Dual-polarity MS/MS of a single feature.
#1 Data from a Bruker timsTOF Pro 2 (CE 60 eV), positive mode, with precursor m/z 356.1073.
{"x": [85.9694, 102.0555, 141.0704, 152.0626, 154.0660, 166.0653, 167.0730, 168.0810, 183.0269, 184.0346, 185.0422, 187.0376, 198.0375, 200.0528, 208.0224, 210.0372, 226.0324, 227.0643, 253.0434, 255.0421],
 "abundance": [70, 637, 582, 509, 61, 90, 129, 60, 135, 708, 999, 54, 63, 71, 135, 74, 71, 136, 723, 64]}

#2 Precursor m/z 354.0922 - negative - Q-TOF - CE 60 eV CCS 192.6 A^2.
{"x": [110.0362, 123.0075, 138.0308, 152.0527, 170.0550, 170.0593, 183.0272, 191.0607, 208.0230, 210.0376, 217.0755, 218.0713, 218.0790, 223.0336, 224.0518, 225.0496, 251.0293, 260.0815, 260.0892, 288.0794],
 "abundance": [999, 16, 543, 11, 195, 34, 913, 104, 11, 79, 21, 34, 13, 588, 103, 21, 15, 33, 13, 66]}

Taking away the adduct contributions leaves 355.1000 from 356.1073 as [M+H]+; 355.0995 from 354.0922 as [M-H]-.
{"formula": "C18H17N3O3S", "fragments": "from the [M+H]+ precursor, 253.0434 C14H9N2OS+, 227.0643 C13H11N2S+, 210.0372 C13H8NS+, 208.0224 C13H6NS+, 102.0555 C4H8NO2+", "name": "methyl N-methyl-N-({[4-(naphthalen-2-yl)-1,3-thiazol-2-yl]carbamoyl}methyl)carbamate", "smiles": "COC(=O)N(C)CC(=O)Nc1nc(-c2ccc3ccccc3c2)cs1"}
